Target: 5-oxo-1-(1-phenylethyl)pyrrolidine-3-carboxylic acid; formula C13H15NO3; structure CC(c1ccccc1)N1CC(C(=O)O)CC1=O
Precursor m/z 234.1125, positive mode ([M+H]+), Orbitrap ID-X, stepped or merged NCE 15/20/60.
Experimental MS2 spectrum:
77.0382 36
79.0538 218
84.0440 95
95.0488 103
103.0538 163
105.0695 999
130.0495 909
216.1019 22
234.1124 186
